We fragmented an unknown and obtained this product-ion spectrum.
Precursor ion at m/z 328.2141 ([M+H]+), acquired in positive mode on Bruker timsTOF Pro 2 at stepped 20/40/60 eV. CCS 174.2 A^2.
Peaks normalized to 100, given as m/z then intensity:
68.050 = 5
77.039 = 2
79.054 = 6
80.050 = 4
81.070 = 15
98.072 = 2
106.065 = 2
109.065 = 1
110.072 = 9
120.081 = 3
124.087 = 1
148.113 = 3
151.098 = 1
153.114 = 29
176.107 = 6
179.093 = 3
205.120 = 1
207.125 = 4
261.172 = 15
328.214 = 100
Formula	C18H25N5O
Smiles	CCc1nnc2n1CCN(C(=O)C1CCC(n3cccc3)CC1)C2
